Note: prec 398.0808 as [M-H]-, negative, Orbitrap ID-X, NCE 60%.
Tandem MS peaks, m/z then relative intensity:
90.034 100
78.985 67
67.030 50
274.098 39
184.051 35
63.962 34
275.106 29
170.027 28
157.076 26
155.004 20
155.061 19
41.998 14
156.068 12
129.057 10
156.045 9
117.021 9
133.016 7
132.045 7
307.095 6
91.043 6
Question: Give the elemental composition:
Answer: C19H17N3O5S
Question: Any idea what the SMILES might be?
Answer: CS(=O)(=O)c1cc(NC(=O)c2ccc(Cn3cccn3)cc2)cc(C(=O)O)c1
